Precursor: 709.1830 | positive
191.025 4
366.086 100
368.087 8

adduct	[2M+Na]+
formula	C15H16F3N3OS
fragments	191.025 C7H8N2NaOS+
smiles	Cc1nc(CNC(=O)N(C)Cc2cc(F)c(F)c(F)c2)c(C)s1
instrument	Bruker timsTOF Pro 2
collision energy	40 eV
ccs	242.7
